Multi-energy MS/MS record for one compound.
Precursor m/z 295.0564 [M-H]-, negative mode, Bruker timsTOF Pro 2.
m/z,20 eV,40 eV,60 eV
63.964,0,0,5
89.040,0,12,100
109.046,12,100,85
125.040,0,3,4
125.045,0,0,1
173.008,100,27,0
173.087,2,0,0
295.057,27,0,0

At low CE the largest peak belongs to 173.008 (C7H6FO2S-); by high CE, 89.040 (C7H5-) is largest.
Question: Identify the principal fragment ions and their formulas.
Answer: 173.008 C7H6FO2S-, 109.046 C7H6F-, 89.040 C7H5-
Question: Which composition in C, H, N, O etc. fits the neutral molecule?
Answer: C13H13FN2O3S
Question: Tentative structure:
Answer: Cc1ccc(S(=O)(=O)Nc2nocc2C2CC2)cc1F
